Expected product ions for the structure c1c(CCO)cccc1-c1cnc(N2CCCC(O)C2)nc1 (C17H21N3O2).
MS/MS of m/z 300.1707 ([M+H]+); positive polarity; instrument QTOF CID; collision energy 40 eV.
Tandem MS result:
# s [>30%]
254.129 282.161
# m [5-30%]
199.087 223.111 228.114 251.142
# w [<5%]
197.096 216.114 236.119 240.114 280.145
Ion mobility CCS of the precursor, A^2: 178.3
